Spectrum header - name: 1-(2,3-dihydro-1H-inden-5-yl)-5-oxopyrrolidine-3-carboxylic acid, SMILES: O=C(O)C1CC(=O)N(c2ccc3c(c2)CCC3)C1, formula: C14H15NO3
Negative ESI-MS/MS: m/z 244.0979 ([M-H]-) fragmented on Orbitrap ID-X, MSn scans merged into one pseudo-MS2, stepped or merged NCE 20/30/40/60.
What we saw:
41.0030 (3), 41.9983 (6), 55.0187 (35), 67.0186 (4), 99.0084 (50), 129.0581 (3), 130.0659 (14), 132.0816 (45), 158.0607 (2), 184.0762 (5), 185.0476 (3), 186.0919 (70), 200.0712 (7), 200.1075 (64), 214.0868 (88), 244.0970 (100)
